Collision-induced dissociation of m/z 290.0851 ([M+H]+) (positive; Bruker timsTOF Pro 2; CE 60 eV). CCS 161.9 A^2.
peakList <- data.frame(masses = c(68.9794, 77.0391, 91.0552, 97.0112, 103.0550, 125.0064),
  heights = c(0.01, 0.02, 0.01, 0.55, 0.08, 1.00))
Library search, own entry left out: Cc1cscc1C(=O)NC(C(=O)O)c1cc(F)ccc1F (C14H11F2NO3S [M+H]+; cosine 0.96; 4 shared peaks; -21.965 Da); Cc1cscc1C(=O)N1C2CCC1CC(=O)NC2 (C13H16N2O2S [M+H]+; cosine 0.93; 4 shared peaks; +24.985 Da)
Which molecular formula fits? C15H15NO3S
Which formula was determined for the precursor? C15H16NO3S+
Predicted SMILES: Cc1cscc1C(=O)NCC(C(=O)O)c1ccccc1
